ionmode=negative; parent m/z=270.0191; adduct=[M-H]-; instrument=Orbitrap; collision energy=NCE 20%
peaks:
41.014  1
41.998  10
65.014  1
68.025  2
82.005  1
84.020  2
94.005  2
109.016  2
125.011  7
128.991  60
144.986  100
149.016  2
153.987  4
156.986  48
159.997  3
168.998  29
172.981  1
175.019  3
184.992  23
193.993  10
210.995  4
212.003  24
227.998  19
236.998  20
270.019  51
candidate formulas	C7H11FNO7P (+2.4 ppm), C9H7ClFN5O2 (-3.2 ppm), C10H5N7OS (-4.6 ppm); 18 CHNOPSFCl formulas within 5 ppm
formula	C9H7ClFN5O2
precursor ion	C9H6ClFN5O2-
class	Halobenzenes
smiles	Nc1nonc1C(=Nc1ccc(F)c(Cl)c1)NO
